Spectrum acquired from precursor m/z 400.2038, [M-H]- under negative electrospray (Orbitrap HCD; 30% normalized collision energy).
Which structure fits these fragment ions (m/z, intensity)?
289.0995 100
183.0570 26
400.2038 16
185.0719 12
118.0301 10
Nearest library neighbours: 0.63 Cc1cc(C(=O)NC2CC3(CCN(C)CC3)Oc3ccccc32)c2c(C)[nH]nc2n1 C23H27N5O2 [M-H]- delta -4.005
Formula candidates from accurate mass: C17H29ClFN7O (+1.2 ppm), C25H27N3O2 (+1.9 ppm), C17H37ClNO5P (+3.2 ppm); 36 CHNOPSFCl formulas within 5 ppm
Formula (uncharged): C25H27N3O2
Precursor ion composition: C25H26N3O2-
What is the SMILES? Cc1nc2ccccc2cc1C(=O)NC1CC2(CCN(C)CC2)Oc2ccccc21
